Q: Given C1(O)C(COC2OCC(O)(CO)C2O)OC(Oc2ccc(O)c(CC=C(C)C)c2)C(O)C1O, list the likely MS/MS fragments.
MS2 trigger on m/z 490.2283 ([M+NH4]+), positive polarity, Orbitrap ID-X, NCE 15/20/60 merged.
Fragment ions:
57.0333 / 197 <C3H5O+>
69.0333 / 517 <C4H5O+>
85.0282 / 348 <C4H5O2+>
87.0438 / 231 <C4H7O2+>
97.0282 / 265 <C5H5O2+>
100.1119 / 184
115.0389 / 814 <C5H7O3+>
133.0495 / 1000 <C5H9O4+>
150.0762 / 307
179.1072 / 165 <C11H15O2+>
259.0823 / 174 <C11H15O7+>
275.1291 / 180 <C16H19O4+>
